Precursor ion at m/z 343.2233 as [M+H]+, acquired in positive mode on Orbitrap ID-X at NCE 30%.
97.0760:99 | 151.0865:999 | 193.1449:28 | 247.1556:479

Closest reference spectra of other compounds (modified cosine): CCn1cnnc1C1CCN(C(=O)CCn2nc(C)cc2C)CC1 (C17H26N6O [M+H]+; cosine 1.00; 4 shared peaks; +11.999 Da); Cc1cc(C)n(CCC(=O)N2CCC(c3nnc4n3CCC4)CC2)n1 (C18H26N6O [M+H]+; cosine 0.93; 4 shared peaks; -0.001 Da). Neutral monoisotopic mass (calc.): 342.2168. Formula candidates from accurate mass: C23H28F2 (+0.3 ppm), C18H34N2S2 (-0.9 ppm), C18H26N6O (-2.3 ppm), C20H35ClS (+3.6 ppm), C11H31N6O4P (+4.6 ppm); 13 CHNOPSFCl formulas within 5 ppm. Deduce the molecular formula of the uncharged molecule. C18H26N6O. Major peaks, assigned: 247.1556 C13H19N4O+, 151.0865 C8H11N2O+, 97.0760 C5H9N2+. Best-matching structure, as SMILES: Cc1cc(C)n(CCC(=O)N2CCCC(c3n[nH]c(C4CC4)n3)C2)n1. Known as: 1-[3-(5-CYCLOPROPYL-4H-1,2,4-TRIAZOL-3-YL)PIPERIDIN-1-YL]-3-(3,5-DIMETHYL-1H-PYRAZOL-1-YL)PROPAN-1-ONE.
